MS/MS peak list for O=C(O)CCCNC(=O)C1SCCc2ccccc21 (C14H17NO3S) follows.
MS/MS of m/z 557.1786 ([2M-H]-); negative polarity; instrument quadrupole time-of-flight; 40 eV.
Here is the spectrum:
102.0557 -- 14
278.0851 -- 100
CCS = 227.7
